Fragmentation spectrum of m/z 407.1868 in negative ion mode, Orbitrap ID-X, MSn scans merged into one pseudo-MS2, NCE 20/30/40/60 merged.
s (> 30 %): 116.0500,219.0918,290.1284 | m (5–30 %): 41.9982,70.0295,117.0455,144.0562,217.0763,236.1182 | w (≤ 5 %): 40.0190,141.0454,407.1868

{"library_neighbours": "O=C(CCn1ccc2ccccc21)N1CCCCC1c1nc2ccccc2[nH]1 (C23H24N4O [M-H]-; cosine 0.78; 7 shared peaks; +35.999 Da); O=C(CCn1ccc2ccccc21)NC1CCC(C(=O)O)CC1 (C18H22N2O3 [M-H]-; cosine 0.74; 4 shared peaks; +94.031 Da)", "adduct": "[M-H]-", "candidate_formulas": "C26H24N4O (-2.3 ppm), C11H31ClFN8O3P (+2.8 ppm), C13H31F3N6OS2 (-3.0 ppm), C20H28F4O4 (+4.2 ppm); 53 CHNOPSFCl formulas within 5 ppm", "formula": "C26H24N4O", "diagnostic_ions": "41.9982 = cyanate", "smiles": "O=C(CCn1ccc2ccccc21)NC(Cc1ccccc1)c1nc2ccccc2[nH]1"}
